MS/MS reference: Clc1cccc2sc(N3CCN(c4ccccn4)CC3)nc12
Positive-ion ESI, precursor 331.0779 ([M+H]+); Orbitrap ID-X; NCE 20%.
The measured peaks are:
{121.0756, 36} = C7H9N2+ / {147.0913, 10} = C9H11N2+ / {211.0088, 24} = C9H8ClN2S+ / {331.0771, 100} = C16H16ClN4S+
